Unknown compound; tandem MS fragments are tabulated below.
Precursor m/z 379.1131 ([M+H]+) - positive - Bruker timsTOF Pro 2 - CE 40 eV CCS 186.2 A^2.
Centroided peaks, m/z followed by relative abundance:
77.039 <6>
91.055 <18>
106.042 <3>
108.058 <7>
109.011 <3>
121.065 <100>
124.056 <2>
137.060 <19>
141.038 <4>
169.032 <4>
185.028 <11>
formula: C18H19FN2O4S
smiles: COc1ccc(S(=O)(=O)NC2CCN(c3ccccc3F)C2=O)c(C)c1
